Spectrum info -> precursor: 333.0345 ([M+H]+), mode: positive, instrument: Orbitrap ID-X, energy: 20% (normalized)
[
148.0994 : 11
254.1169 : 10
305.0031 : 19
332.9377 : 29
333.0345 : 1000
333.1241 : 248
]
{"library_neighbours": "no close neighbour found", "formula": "C14H13BrN4O"}
